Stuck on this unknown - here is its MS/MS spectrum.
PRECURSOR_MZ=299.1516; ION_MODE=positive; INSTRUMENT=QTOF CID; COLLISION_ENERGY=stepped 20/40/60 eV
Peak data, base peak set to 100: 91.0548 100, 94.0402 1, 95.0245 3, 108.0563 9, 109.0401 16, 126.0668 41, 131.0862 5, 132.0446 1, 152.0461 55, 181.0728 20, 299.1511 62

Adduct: [M+H]+
Formula: C16H18N4O2
Smiles: COc1nccc(NC(=O)N2CC(C)C2c2ccccc2)n1
